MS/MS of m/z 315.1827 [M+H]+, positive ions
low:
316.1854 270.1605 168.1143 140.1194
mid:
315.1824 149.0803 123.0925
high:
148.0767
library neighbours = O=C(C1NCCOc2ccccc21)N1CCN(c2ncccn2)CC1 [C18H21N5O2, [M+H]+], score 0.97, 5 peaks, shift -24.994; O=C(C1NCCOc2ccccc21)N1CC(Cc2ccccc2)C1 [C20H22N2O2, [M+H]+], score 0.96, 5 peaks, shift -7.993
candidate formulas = C9H24ClFN8O (+2.7 ppm), C11H24F2N4O4 (-3.6 ppm), C17H22N4O2 (+3.7 ppm); 26 CHNOPSFCl formulas within 10 ppm
formula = C17H22N4O2
precursor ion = C17H23N4O2+
smiles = CC(C)n1ccc(CNC(=O)C2NCCOc3ccccc32)n1
instrument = Bruker timsTOF Pro 2
collision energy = 20 eV
